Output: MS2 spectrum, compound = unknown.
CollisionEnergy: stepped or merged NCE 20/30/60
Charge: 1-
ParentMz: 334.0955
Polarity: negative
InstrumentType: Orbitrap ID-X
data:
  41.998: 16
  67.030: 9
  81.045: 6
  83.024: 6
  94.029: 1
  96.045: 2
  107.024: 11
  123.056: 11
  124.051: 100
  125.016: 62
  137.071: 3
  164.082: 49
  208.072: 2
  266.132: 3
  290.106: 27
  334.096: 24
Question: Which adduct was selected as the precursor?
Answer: [M-H]-
Question: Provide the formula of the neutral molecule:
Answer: C16H18ClN3O3
Question: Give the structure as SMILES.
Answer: c1ccc(Cl)c(CC(C)(C)NC(=O)Cn2ccc(C(=O)O)n2)c1
